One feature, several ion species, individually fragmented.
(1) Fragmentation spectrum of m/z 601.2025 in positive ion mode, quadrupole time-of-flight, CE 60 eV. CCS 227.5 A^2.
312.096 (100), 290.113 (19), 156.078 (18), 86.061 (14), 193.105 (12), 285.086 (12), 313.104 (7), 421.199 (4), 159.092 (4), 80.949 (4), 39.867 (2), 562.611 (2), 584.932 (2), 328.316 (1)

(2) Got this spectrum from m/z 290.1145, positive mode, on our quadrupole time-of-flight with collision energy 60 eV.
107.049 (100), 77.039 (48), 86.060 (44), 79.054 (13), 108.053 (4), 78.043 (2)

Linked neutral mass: 289.1066 from 601.2025 as [2M+Na]+; 289.1072 from 290.1145 as [M+H]+
- Which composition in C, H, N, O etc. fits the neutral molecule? C14H15N3O4
- For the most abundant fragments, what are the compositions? from the [M+H]+ precursor, 107.049 C7H7O+, 86.060 C4H8NO+, 79.054 C6H7+, 77.039 C6H5+
- Assigned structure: O=C(Cc1cccc(O)c1)N1CCOCC1c1ncon1
